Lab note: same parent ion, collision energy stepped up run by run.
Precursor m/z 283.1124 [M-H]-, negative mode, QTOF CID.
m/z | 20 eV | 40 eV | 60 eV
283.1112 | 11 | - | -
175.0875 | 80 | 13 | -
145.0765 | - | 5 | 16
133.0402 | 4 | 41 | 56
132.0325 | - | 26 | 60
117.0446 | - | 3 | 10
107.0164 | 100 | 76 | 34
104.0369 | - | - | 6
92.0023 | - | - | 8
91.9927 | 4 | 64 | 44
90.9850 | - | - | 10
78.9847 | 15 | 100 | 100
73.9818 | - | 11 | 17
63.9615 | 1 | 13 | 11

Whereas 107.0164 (C3H7O2S-) is the most intense fragment under gentle conditions, 78.9847 (CH3O2S-) prevails under harsh ones.
Question: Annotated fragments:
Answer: 175.0875 C10H11N2O-, 145.0765 C9H9N2-, 133.0402 C7H5N2O-, 132.0325 C7H4N2O-, 117.0446 C7H5N2-, 107.0164 C3H7O2S-, 91.9927 C2H4O2S-, 90.9850 C2H3O2S-
Question: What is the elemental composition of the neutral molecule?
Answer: C13H20N2O3S
Question: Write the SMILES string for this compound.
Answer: CCCNc1ccccc1NC(=O)C(C)S(C)(=O)=O
